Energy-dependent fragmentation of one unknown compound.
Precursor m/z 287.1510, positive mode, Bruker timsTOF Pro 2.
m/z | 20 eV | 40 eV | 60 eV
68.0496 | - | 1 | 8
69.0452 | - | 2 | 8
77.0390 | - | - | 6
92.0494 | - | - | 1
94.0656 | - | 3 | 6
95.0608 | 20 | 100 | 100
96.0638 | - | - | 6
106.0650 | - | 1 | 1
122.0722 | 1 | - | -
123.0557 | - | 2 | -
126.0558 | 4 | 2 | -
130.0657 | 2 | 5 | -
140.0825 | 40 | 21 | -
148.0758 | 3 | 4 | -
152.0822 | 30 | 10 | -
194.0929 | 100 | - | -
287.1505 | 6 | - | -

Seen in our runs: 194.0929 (C9H12N3O2+) tops the low-energy scan, 95.0608 (C5H7N2+) tops the high-energy scan.
Adduct	[M+H]+
Formula	C15H18N4O2
Smiles	c1cccc(NC(=O)CCNC(=O)C(C)n2cccn2)c1
